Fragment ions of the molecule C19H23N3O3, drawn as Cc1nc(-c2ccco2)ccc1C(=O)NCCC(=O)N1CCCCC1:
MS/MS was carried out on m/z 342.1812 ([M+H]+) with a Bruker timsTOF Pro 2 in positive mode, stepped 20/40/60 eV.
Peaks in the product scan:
{342.182, 47} [C19H24N3O3+] {257.093, 15} [C14H13N2O3+] {215.082, 7} [C12H11N2O2+] {186.056, 100} [C11H8NO2+] {158.061, 38} [C10H8NO+] {140.108, 5} [C8H14NO+] {140.050, 4} [C10H6N+] {131.050, 6} {130.066, 18} [C9H8N+] {103.055, 18}
{86.097, 6} [C5H12N+] {77.039, 3} [C6H5+]
Collision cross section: 191.3
